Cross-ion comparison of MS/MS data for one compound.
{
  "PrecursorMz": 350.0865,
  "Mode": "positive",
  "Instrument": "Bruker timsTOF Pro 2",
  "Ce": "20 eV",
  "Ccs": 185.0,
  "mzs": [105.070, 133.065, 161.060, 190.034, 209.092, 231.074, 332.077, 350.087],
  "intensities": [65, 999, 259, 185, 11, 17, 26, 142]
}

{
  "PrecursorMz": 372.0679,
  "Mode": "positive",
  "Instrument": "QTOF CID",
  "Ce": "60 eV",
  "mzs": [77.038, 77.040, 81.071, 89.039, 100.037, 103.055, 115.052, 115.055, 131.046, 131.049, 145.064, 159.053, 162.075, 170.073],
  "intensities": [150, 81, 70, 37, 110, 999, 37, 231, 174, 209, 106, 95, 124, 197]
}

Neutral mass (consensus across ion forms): 349.0792 from 350.0865 as [M+H]+, 349.0787 from 372.0679 as [M+Na]+
formula	C17H16FNO4S
fragments	from the [M+Na]+ precursor, 131.049 C9H7O+, 131.046 C7H8NaO+, 115.055 C9H7+, 103.055 C8H7+, 77.038 C6H5+
smiles	O=S(C)(=O)c1ccc(NC(=O)C2COc3ccccc3C2)cc1F
name	N-(3-fluoro-4-methanesulfonylphenyl)-3,4-dihydro-2H-1-benzopyran-3-carboxamide
